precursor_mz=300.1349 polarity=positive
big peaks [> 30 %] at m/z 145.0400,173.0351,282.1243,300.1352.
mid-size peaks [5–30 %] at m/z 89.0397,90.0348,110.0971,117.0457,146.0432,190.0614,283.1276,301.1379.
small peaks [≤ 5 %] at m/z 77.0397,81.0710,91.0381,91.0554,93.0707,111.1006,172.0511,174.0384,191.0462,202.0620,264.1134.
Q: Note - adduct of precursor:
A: [M+H]+
Q: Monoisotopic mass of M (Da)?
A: 299.1270
Q: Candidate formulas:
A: C9H23ClN5O2P (-0.6 ppm), C11H20F3N3OS (-1.0 ppm), C8H19ClFN7O2 (+1.2 ppm), C16H17N3O3 (+2.1 ppm), C11H15F2N7O (-10.0 ppm); 31 CHNOPSFCl formulas within 10 ppm
Q: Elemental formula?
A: C16H17N3O3
Q: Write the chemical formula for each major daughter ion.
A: 282.1243 C16H16N3O2+, 173.0351 C9H5N2O2+, 145.0400 C8H5N2O+
Q: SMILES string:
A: C12CC(O)C(C1)C(NC(=O)c1n[nH]c3ccccc3c1=O)C2
Q: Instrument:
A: Bruker timsTOF Pro 2
Q: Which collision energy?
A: stepped 20/40/60 eV
Q: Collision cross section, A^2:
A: 245.0
